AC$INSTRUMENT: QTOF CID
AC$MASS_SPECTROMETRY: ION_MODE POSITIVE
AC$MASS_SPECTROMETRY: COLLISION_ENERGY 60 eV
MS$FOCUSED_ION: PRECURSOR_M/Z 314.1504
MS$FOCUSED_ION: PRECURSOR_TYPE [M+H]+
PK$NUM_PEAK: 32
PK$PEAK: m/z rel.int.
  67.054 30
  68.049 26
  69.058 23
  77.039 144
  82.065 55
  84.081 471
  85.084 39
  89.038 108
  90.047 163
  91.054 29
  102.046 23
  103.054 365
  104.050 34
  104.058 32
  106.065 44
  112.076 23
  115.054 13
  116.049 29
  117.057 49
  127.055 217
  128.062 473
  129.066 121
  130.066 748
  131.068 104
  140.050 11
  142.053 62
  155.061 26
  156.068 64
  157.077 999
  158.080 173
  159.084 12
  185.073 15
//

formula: C17H19N3O3
name: 3-methyl-1-{2-[4-(1H-pyrazol-1-yl)phenyl]acetyl}pyrrolidine-3-carboxylic acid
smiles: c1(-n2cccn2)ccc(CC(=O)N2CCC(C)(C(=O)O)C2)cc1
